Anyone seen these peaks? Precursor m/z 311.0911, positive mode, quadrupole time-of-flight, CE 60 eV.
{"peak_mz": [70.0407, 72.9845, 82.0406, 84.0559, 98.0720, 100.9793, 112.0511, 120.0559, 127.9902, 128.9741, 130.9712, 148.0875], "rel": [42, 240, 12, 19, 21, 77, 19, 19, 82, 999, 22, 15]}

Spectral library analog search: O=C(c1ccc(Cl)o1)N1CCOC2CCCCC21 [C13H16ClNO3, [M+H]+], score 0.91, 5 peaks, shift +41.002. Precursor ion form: [M+H]+. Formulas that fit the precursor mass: C10H15F5O5 (-0.5 ppm), C13H15ClN4O3 (+1.8 ppm), C13H17F3O3S (-4.0 ppm), C9H13F3N6OS (+4.7 ppm), C7H15F4N4O3P (+6.6 ppm); 63 CHNOPSFCl formulas within 10 ppm. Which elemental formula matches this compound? C13H15ClN4O3. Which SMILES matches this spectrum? CCn1cnnc1C1CN(C(=O)c2ccc(Cl)o2)CCO1. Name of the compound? 4-(5-chlorofuran-2-carbonyl)-2-(4-ethyl-4H-1,2,4-triazol-3-yl)morpholine.
